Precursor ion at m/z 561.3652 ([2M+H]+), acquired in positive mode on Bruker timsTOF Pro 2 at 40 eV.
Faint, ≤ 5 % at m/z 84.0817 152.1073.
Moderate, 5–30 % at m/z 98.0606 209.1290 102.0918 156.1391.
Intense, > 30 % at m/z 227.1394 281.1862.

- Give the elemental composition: C15H24N2O3
- Note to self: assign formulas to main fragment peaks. 281.1862 C15H25N2O3+; 227.1394 C11H19N2O3+; 209.1290 C11H17N2O2+; 156.1391 C9H18NO+; 102.0918 C5H12NO+; 98.0606 C5H8NO+; 84.0817 C5H10N+
- Rings/DBs: 5
- Identify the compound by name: (6R)-6-[4-(cyclopropylmethoxy)piperidine-1-carbonyl]piperidin-2-one
- Report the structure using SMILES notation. O=C1CCCC(C(=O)N2CCC(OCC3CC3)CC2)N1
